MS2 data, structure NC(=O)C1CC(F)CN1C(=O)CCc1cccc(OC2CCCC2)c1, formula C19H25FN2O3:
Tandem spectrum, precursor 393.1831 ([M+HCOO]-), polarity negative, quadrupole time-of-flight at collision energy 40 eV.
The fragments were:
idx;m/z;height;ion
1;327.1702;69;C19H23N2O3-
2;284.1667;20;
3;258.1117;4;C15H16NO3-
4;232.1346;100;C14H18NO2-
5;215.1061;3;
6;164.0722;32;C9H10NO2-
7;164.0672;6;
8;147.0452;16;C9H7O2-
9;131.0622;2;C5H8FN2O-
10;111.0558;38;C5H7N2O-
11;94.0295;3;C5H4NO-
CCS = 191.6
